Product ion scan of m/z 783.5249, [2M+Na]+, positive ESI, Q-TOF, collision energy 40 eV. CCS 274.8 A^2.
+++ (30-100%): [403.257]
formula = C21H36N2O4
